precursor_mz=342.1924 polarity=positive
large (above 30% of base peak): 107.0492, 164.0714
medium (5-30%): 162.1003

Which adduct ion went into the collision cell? [M+H]+. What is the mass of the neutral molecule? 341.1852. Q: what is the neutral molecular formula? C18H23N5O2. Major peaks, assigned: 164.0714 C9H10NO2+; 107.0492 C7H7O+. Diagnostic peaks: 107.0492 = hydroxybenzyl. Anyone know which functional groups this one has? amide; secondary amine; benzene ring; piperidine. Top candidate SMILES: C1C(NCc2ccc(OCC(N)=O)cc2)CCCN1c1cccnn1. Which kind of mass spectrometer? Bruker timsTOF Pro 2. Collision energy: 40 eV. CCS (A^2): 172.6.
